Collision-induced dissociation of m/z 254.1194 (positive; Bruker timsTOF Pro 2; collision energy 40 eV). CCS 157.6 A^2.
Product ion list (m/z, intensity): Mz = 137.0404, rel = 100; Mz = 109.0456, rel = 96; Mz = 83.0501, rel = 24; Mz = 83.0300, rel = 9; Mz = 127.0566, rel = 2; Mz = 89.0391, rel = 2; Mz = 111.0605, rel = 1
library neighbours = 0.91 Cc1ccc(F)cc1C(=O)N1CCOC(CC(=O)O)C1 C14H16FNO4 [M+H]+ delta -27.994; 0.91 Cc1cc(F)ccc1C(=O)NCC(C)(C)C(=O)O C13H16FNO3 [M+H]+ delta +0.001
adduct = [M+H]+
formula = C13H16FNO3
fragments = 137.0404 C8H6FO+, 109.0456 C7H6F+, 83.0501 C5H7O+
diagnostic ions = 109.0456 = fluorobenzyl
rdbe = 6
smiles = Cc1cc(F)cc(C(=O)NCC2(O)CCOC2)c1
